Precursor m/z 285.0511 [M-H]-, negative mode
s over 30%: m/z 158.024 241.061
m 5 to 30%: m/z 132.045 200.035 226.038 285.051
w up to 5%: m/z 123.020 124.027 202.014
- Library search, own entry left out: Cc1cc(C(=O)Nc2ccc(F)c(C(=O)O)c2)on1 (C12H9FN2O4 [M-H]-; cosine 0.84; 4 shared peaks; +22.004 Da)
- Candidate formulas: C10H14F3O4P (+0.7 ppm), C12H12F2N2O2S (-1.3 ppm), C14H10N2O5 (-2.1 ppm); 20 CHNOPSFCl formulas within 5 ppm
- Empirical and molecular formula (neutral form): C14H10N2O5
- Calculated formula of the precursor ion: C14H9N2O5-
- Give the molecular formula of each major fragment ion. 241.061 C13H9N2O3-, 226.038 C12H6N2O3-, 202.014 C10H4NO4-, 158.024 C9H4NO2-, 132.045 C8H6NO-
- Tentative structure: Cc1cc(C(=O)Nc2ccc3oc(C(=O)O)cc3c2)on1
- MS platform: Orbitrap ID-X
- Energy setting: NCE 20
